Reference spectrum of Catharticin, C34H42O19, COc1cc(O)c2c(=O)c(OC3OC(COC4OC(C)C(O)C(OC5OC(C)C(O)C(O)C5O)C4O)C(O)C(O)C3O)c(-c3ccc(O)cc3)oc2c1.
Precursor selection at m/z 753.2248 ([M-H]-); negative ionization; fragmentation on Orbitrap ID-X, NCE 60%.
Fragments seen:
Mz: 299.0542 | abundance: 11
Mz: 298.0464 | abundance: 13
Mz: 284.0310 | abundance: 26
Mz: 283.0233 | abundance: 100
Mz: 256.0365 | abundance: 7
Mz: 255.0286 | abundance: 53
Mz: 227.0341 | abundance: 17
Mz: 161.9958 | abundance: 5
